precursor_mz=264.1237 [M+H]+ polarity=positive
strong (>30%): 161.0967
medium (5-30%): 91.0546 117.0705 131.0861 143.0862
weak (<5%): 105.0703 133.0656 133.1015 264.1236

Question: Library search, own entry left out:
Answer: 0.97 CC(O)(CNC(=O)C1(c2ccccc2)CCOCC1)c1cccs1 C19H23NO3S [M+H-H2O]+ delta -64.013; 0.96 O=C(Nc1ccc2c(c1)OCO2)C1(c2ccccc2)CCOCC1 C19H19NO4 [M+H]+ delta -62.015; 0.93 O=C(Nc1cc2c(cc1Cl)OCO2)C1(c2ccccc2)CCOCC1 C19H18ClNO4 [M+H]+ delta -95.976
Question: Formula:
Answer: C14H17NO4
Question: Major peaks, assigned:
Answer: 161.0967 C11H13O+; 143.0862 C11H11+; 131.0861 C10H11+; 117.0705 C9H9+; 91.0546 C7H7+
Question: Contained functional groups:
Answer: carboxylic acid, amide, benzene ring
Question: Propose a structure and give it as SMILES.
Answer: O=C(O)CNC(=O)C1(c2ccccc2)CCOCC1
Question: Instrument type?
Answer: Bruker timsTOF Pro 2
Question: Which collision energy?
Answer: 20 eV
Question: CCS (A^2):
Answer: 154.0
